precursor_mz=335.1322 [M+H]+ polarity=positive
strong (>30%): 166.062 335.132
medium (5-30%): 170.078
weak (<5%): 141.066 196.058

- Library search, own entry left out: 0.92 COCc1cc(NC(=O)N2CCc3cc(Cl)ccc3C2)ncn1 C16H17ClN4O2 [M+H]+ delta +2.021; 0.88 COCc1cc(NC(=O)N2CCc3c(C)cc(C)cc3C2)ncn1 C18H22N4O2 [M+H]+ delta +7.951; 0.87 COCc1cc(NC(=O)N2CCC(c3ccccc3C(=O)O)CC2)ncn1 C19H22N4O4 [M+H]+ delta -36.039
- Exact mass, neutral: 334.1241
- Candidate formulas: C16H16F2N4O2 (+2.4 ppm), C8H20F2N6O4S (+4.3 ppm), C15H26O4S2 (-7.0 ppm); 67 CHNOPSFCl formulas within 10 ppm
- What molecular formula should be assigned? C16H16F2N4O2
- Precursor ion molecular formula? C16H17F2N4O2+
- Present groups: methoxy; urea; benzene ring; pyrimidine; aryl fluoride
- Connectivity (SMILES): COCc1cc(NC(=O)N2CCc3c(F)cc(F)cc3C2)ncn1
- Which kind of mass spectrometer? Bruker timsTOF Pro 2
- Collision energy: 20 eV
- CCS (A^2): 181.3
